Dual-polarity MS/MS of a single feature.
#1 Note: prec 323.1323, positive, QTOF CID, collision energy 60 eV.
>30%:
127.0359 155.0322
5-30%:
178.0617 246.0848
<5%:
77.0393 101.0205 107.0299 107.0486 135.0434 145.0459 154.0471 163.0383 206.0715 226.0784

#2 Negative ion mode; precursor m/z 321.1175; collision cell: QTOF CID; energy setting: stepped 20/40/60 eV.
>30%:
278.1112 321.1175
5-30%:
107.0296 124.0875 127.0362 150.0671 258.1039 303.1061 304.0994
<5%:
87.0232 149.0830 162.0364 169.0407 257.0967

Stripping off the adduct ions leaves 322.1250 from 323.1323 as [M+H]+; 322.1248 from 321.1175 as [M-H]-.
Formula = C15H16F2N4O2
Fragments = from the [M+H]+ precursor, 246.0848 C13H10F2N3+, 178.0617 C8H8N3O2+, 155.0322 C8H5F2O+, 127.0359 C7H5F2+
Smiles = C(F)(F)c1cccc(C(=O)Nc2c(C(C)C)n[nH]c2C(N)=O)c1
Name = 4-[3-(difluoromethyl)benzamido]-3-(propan-2-yl)-1H-pyrazole-5-carboxamide
